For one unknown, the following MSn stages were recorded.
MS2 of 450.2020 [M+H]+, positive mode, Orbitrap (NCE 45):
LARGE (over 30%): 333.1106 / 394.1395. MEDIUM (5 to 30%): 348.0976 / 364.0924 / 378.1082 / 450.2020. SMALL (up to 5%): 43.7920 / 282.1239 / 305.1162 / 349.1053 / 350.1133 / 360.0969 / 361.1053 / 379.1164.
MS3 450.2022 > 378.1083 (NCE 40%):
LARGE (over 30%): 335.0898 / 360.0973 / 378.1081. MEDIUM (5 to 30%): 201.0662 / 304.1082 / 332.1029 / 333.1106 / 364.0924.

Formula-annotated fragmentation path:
C25H28N3O5+ -(C5H12)-> C20H16N3O5+
Which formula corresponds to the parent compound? C25H27N3O5. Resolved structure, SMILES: CCCCn1c(-c2cc(OC)c(OC)c(OC)c2)nc2c(c(=O)c3ccccc3n2C)c1=O.
